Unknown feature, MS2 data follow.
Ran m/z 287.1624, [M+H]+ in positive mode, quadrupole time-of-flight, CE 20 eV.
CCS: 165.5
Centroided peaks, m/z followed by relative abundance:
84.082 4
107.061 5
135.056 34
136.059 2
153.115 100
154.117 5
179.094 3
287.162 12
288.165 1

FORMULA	C14H18N6O
SMILES	C1CCCN(C(=O)c2c[nH]nc2C2CC2)C1c1nnc[nH]1
